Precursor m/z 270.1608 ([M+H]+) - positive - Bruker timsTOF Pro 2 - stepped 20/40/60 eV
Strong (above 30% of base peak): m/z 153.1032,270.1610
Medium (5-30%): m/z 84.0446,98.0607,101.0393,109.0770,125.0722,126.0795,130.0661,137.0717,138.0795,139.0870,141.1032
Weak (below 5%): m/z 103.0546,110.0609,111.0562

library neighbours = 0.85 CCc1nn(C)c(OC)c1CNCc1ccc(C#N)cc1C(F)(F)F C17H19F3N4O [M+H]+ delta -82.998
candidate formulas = C16H19N3O (+2.6 ppm), C11H19F4N3 (+7.5 ppm), C9H16FN9 (+8.4 ppm), C13H23N3OS (-9.9 ppm); 12 CHNOPSFCl formulas within 10 ppm
formula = C16H19N3O
fragments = 153.1032 C8H13N2O+; 141.1032 C7H13N2O+; 139.0870 C7H11N2O+; 138.0795 C7H10N2O+; 130.0661 C9H8N+
rdbe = 9
groups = methoxy, aniline nitrogen, benzene ring, pyrazole, alkyne
smiles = C#Cc1cccc(NCc2c(CC)nn(C)c2OC)c1
